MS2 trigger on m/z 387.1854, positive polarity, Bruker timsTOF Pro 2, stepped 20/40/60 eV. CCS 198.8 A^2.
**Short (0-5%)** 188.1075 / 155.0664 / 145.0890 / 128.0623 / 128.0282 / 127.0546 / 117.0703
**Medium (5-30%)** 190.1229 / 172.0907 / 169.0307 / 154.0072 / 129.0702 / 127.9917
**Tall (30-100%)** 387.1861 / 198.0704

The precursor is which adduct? [M+H]+. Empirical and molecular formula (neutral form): C20H26N4O2S. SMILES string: CCC(CC)c1nnc(NC(=O)N2CCOC3(CCc4ccccc43)C2)s1.
